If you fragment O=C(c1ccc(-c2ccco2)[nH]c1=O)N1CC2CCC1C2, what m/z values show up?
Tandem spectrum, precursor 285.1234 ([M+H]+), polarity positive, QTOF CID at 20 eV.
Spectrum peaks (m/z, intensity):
Big peaks (>30%):
188.035 [C10H6NO3+],259.021,285.124 [C16H17N2O3+]
Mid-size peaks (5-30%):
98.096 [C6H12N+],187.050 [C10H7N2O2+]
Small peaks (<5%):
217.062 [C11H9N2O3+],267.113 [C16H15N2O2+]
Collision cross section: 163.4
